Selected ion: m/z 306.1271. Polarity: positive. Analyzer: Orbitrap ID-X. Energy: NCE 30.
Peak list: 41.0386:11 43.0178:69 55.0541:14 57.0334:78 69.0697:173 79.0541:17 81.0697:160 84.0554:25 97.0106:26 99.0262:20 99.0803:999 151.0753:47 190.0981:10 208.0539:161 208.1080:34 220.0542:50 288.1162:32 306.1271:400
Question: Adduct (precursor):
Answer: [M+H]+
Question: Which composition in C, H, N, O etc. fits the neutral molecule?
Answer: C15H19N3O2S
Question: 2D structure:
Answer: O=C(Cc1cccs1)Nc1cnn(CC2CCOCC2)c1
